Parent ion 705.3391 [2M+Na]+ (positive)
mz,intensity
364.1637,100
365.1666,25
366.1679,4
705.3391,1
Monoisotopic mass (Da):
341.1739
Q: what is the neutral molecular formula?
C19H23N3O3
Formula, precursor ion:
C38H46N6NaO6+
Top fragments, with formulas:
364.1637 C19H23N3NaO3+
Instrument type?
Bruker timsTOF Pro 2
CE:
20/40/60 eV combined
CCS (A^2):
256.4
